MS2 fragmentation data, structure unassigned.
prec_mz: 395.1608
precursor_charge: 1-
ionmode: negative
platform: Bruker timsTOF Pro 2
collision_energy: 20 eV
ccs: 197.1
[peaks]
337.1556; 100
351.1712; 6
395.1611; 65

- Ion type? [M-H]-
- Molecular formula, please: C22H24N2O5
- Proposed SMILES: Cc1ccc(N2CCCC2=O)c(C(=O)NCCc2ccc(OCC(=O)O)cc2)c1
